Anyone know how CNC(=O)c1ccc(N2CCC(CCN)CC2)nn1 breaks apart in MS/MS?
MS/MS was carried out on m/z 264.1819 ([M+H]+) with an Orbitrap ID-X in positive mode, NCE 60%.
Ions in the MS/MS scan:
41.039 = 16.8
42.034 = 19.1
44.050 = 30.8
55.054 = 100.0
56.050 = 69.7
58.029 = 31.9
66.034 = 15.7
67.054 = 58.2
70.065 = 36.0
80.050 = 23.5
82.065 = 71.9
84.081 = 17.9
94.029 = 86.3
95.061 = 20.7
96.045 = 19.7
110.097 = 34.3
112.112 = 54.7
123.056 = 26.4
132.081 = 14.7
165.078 = 20.6
